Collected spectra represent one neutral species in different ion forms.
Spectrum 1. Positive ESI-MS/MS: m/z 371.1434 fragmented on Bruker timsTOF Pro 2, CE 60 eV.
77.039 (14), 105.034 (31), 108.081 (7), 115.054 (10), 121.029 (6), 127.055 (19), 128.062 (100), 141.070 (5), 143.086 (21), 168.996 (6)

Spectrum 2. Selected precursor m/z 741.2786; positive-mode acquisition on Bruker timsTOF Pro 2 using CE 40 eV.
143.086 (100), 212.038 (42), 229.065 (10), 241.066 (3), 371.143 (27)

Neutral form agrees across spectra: 370.1361 from 371.1434 as [M+H]+, 370.1357 from 741.2786 as [2M+H]+.
Neutral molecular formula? C20H22N2O3S. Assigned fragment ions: from the [2M+H]+ precursor, 371.143 C20H23N2O3S+; 229.065 C17H9O+; 212.038 C9H10NO3S+; 143.086 C11H11+. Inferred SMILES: CN(C)S(=O)(=O)c1cccc(C(=O)NC2C3CCc4ccccc4C32)c1.
